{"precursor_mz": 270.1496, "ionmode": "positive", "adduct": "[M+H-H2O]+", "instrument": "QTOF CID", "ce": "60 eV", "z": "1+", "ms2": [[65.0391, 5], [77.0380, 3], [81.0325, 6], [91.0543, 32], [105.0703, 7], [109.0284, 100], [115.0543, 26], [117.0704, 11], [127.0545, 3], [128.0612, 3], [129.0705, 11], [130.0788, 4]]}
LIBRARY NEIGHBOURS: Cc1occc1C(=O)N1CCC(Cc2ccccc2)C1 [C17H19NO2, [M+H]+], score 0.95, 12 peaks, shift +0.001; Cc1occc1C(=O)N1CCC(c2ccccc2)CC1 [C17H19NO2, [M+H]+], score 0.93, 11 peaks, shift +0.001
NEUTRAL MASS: 287.1521
CANDIDATE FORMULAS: C12H24F3NOS (-0.6 ppm), C17H21NO3 (+2.6 ppm), C15H23F2NS (+3.3 ppm), C7H22FN7O2S (-3.8 ppm); 16 CHNOPSFCl formulas within 10 ppm
FORMULA: C17H21NO3
FRAGMENTS: 129.0705 C10H9+; 117.0704 C9H9+; 115.0543 C9H7+; 109.0284 C6H5O2+; 105.0703 C8H9+; 91.0543 C7H7+; 81.0325 C5H5O+; 65.0391 C5H5+
SMILES: c1cccc(CC(C)(CO)CNC(=O)c2occc2C)c1
